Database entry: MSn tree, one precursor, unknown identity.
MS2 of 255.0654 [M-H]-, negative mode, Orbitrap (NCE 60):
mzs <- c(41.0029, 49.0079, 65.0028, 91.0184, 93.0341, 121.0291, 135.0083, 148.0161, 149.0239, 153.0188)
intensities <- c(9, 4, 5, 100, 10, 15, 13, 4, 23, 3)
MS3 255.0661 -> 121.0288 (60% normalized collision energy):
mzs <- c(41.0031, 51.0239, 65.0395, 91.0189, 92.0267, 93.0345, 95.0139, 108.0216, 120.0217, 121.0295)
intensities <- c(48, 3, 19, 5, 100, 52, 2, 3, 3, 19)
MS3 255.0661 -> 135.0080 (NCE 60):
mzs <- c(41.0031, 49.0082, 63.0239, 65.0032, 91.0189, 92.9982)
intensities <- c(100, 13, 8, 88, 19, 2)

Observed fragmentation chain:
C15H11O4- -(C8H6O2)-> C7H5O2-
C15H11O4- -(C8H8O)-> C7H3O3-
Write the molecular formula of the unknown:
C15H12O4
Is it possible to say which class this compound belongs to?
Phenylpropanoids and polyketides > Isoflavonoids > Isoflavans
Compound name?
dihydrodaidzein
Structure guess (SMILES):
O=C1c2ccc(O)cc2OCC1c1ccc(O)cc1
